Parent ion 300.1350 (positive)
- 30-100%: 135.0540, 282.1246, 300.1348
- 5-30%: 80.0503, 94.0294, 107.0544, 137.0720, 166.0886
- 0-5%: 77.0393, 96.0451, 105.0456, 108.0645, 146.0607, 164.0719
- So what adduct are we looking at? [M+H]+
- Give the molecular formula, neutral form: C16H17N3O3
- Assigned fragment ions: 282.1246 C16H16N3O2+, 166.0886 C9H12NO2+, 137.0720 C7H9N2O+, 135.0540 C7H7N2O+, 77.0393 C6H5+
- Structure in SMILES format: Cc1ncc(C(=O)N(C)Cc2ccc(C(=O)O)cc2)c(C)n1
- Instrument: Bruker timsTOF Pro 2
- Collision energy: stepped 20/40/60 eV
- Collision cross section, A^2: 168.0
